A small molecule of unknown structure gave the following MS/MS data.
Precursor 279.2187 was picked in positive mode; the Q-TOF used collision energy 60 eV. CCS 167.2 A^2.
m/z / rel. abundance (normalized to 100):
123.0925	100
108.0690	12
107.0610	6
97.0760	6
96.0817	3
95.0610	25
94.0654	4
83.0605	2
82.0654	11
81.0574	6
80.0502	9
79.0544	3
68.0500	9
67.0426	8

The [M+H]+ assignment implies a neutral mass of 279.2187 - 1.0073 = 278.2114 Da.
Got 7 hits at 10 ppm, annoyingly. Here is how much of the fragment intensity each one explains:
C12H27FN4O2 -1.4 ppm, 3%
C15H26N4O +2.7 ppm, 100%
C13H31N2O2P -3.2 ppm, 7%
C8H23FN10 +8.3 ppm, 28%
Most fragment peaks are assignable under C15H26N4O, so it is kept (+2.7 ppm, RDBE 5).
Fragments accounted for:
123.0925 C7H11N2+, loss of C8H16N2O
108.0690 C6H8N2+, loss of C9H19N2O
107.0610 C6H7N2+, loss of C9H20N2O
95.0610 C5H7N2+, loss of C10H20N2O
82.0654 C5H8N+, loss of C10H19N3O
81.0574 C5H7N+, loss of C10H20N3O
80.0502 C5H6N+, loss of C10H21N3O
68.0500 C4H6N+, loss of C11H21N3O
67.0426 C4H5N+, loss of C11H22N3O
For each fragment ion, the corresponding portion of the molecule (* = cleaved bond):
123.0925 *Cc1cn(C)nc1CC
108.0690 *c1cn(C)nc1CC
107.0610 *c1cn(C)nc1CC
Match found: C15H26N4O / CCc1nn(C)cc1CN1CCCC(CC(N)=O)CC1
